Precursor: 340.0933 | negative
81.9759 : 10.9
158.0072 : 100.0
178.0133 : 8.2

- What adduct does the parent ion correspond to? [M-H]-
- What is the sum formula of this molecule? C18H16FN3OS
- SMILES: n1c(-c2ccccc2F)csc1CNC(=O)c1ccc(C)nc1C
- Instrument: Bruker timsTOF Pro 2
- CE: 40 eV
- CCS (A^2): 187.3
